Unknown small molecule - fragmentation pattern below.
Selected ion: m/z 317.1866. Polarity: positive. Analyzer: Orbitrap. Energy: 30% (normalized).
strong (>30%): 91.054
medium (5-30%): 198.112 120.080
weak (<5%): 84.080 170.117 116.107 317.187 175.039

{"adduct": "[M+H]+", "formula": "C18H24N2O3", "smiles": "COC1CCCN(C(=O)C2CC(=O)N(Cc3ccccc3)C2)C1"}
